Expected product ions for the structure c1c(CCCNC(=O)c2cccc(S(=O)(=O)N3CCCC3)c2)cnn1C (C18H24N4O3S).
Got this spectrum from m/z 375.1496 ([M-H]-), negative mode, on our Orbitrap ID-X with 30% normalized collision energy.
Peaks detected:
44.9978	13
63.9621	6	O2S-
134.0277	100	C4H8NO2S-
134.0721	5	C7H8N3-
141.0012	35	C6H5O2S-
164.0824	21	C8H10N3O-
210.0589	35	C10H12NO2S-
238.0682	4
306.0914	11	C14H16N3O3S-
375.1500	34	C18H23N4O3S-
